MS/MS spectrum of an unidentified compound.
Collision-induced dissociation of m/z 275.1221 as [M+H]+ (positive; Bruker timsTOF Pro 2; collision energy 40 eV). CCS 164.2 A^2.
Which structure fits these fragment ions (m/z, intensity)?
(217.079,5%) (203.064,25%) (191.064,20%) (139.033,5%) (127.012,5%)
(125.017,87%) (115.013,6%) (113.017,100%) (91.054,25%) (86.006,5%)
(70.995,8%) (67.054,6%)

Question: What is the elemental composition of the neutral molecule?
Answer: C15H18N2OS
Question: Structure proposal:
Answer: c1ccc(Cc2csc(NC3CCOCC3)n2)cc1
